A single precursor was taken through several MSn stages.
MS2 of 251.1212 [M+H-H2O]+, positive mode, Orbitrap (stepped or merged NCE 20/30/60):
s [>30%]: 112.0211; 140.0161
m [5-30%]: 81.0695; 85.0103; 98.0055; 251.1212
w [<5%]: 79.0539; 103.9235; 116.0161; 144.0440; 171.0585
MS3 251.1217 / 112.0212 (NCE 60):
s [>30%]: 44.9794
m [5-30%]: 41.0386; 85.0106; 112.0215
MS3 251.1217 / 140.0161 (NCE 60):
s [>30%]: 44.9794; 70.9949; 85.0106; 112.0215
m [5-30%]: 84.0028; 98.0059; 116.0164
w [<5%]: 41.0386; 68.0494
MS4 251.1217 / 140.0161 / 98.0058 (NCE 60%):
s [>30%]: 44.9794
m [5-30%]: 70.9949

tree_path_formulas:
C13H19N2OS+, minus C8H13NO gives C5H6NS+
C13H19N2OS+, minus C7H13N gives C6H6NOS+, minus C2H2O gives C4H4NS+
Question: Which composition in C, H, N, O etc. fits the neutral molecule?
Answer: C13H20N2O2S
Question: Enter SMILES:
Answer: CN(CC1(O)CCCC1)C(=O)CCc1cscn1
